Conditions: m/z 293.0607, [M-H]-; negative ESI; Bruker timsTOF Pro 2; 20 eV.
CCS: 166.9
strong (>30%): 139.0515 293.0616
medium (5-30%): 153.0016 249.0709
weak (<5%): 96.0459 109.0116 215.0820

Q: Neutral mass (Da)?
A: 294.0674
Q: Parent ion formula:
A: C13H13N2O4S-
Q: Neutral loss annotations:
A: CO2 (carbon dioxide) to 249.0709
Q: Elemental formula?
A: C13H14N2O4S
Q: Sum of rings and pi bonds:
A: 8
Q: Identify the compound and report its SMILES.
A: Cc1noc(C)c1C(=O)NC(CC(=O)O)c1cccs1
